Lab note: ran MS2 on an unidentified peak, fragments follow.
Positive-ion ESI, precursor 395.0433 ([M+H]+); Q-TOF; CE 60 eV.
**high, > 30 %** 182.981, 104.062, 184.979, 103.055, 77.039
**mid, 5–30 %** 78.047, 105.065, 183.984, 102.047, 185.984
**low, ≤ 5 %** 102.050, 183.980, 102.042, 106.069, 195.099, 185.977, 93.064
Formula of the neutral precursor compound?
C17H19BrN2O2S
Compound:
3-{[(3-bromo-4-methylphenyl)methyl]amino}-N-cyclopropylbenzene-1-sulfonamide
Best-matching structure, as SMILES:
Cc1ccc(CNc2cccc(S(=O)(=O)NC3CC3)c2)cc1Br
